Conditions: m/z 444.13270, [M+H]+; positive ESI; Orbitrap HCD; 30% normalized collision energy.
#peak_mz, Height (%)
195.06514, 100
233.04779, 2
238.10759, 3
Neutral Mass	443.1248
Formula	C22H22ClN3O5
Fragments	238.10759 C12H16NO4+; 195.06514 C10H11O4+
Groups	amide, methoxy, benzene ring, aryl chloride
Smiles	COc1cc(C(=O)NCCn2nc(-c3ccc(Cl)cc3)ccc2=O)cc(OC)c1OC
